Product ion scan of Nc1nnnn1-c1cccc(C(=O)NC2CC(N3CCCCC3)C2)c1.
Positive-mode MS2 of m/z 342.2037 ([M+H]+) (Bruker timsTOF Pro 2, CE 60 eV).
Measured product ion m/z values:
> 30 % | 105.0456 [C6H5N2+]	132.0564
5–30 % | 78.0346 [C5H4N+]	84.0813 [C5H10N+]	90.0343 [C6H4N+]	116.0380	134.0721	138.1287 [C9H16N+]	144.0327	160.0519
≤ 5 % | 92.0501 [C6H6N+]
CCS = 191.3
